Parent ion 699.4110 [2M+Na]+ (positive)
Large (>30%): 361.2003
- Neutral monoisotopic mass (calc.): 338.2107
- Composition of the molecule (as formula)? C20H26N4O
- Main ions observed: 361.2003 C20H26N4NaO+
- Which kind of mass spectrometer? Bruker timsTOF Pro 2
- CE: 20 eV
- CCS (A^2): 262.6
